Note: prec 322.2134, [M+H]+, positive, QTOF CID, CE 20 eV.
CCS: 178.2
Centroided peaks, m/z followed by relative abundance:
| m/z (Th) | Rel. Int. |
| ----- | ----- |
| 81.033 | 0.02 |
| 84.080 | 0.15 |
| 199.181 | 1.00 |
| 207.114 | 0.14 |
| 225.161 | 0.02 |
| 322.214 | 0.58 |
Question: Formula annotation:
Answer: C17H27N3O3
Question: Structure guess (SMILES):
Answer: CC1CN(CC2CCCN2C(=O)NCc2ccco2)CC(C)O1
